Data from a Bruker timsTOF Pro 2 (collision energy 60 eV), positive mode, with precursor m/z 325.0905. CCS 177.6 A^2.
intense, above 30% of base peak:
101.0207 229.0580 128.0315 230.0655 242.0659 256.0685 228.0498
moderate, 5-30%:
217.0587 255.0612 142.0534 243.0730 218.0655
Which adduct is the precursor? [M+H]+. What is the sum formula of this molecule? C17H10F2N4O. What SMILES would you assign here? Fc1cc2nc(-c3ccc(Oc4cnccn4)cc3)[nH]c2cc1F.
